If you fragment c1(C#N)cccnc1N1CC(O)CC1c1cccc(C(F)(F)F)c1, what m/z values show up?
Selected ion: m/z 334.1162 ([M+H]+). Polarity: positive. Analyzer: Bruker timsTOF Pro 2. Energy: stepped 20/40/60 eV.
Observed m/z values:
(103.030,21)
(107.061,33) <C6H7N2+>
(134.072,32) <C7H8N3+>
(157.064,19)
(162.067,100) <C8H8N3O+>
(177.052,35) <C11H7F2+>
(316.106,67) <C17H13F3N3+>
(334.117,63) <C17H15F3N3O+>
